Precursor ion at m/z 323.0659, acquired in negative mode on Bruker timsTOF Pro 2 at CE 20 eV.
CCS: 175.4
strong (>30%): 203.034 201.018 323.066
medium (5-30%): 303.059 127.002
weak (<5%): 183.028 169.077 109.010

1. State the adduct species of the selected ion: [M-H]-
2. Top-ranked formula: C18H13FN2OS
3. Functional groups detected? amide; benzene ring; pyridine; aryl fluoride
4. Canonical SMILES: O=C(Nc1ccncc1)c1c(F)cccc1Sc1ccccc1
